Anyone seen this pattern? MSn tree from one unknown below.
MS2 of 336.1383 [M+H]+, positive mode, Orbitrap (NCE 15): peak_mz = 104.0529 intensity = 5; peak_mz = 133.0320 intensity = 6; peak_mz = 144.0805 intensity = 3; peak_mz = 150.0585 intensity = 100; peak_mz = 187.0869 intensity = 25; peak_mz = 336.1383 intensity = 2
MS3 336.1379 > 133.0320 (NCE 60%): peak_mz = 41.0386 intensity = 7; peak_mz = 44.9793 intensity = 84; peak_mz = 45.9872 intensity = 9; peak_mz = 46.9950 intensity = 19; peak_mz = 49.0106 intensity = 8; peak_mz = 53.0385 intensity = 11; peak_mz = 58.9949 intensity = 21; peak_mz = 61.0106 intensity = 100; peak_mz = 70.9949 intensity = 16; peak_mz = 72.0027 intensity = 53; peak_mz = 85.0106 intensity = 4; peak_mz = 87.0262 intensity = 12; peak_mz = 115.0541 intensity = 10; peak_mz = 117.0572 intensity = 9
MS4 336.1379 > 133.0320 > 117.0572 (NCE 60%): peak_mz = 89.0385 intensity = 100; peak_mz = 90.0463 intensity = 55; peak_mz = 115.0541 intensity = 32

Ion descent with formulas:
C16H22N3O3S+ -(C11H13N3O)-> C5H9O2S+
Formula	C16H21N3O3S
Class	Organic acids and derivatives > Carboxylic acids and derivatives
Smiles	CSCCC(NC(=O)NCCc1c[nH]c2ccccc12)C(=O)O
